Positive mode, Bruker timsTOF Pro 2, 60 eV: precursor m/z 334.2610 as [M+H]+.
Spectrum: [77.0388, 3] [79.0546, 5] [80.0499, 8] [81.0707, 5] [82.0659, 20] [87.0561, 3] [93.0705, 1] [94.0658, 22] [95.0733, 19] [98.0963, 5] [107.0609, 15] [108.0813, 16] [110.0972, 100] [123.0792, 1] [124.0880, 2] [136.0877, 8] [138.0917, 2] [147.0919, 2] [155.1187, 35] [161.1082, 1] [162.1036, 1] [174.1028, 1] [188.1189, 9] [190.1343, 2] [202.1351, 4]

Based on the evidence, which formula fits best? C18H31N5O
Putative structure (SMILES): C(Nc1nc(C)cnc1C)C1CCN(CC(=O)NC(C)(C)C)CC1
